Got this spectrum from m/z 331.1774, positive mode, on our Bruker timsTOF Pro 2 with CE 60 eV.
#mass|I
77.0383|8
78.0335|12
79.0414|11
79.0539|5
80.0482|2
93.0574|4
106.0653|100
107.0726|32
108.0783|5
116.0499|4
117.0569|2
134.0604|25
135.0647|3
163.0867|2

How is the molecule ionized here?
[M+H]+
Which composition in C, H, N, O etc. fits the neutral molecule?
C17H22N4O3
Moieties:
amide; pyridine; morpholine
What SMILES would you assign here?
CCc1cnccc1C(=O)N1CCOC(c2nnc(C(C)C)o2)C1
Compound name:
4-(3-ethylpyridine-4-carbonyl)-2-[5-(propan-2-yl)-1,3,4-oxadiazol-2-yl]morpholine
